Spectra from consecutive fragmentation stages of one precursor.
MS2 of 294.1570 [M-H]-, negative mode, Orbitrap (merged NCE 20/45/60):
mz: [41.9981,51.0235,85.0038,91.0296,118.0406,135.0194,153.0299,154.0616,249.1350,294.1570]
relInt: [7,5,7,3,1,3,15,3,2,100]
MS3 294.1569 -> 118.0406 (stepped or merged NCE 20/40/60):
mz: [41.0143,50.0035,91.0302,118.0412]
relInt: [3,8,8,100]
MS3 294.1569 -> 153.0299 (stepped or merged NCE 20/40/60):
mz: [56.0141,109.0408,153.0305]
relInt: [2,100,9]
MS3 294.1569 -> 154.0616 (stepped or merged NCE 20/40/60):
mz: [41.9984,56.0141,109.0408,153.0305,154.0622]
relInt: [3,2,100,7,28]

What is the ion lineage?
C13H20N5O3- -(C7H16N2O3)-> C6H4N3-
C13H20N5O3- -(C7H15N3)-> C6H5N2O3-
C13H20N5O3- -(C7H12N2O)-> C6H8N3O2-
Molecular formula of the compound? C13H21N5O3
In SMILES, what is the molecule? C(CC)c1[nH]nc(C(=O)N2CC(CN)CC2C)c1[N+](=O)[O-]
Give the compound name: 1-[5-methyl-1-(4-nitro-5-propyl-1H-pyrazole-3-carbonyl)pyrrolidin-3-yl]methanamine
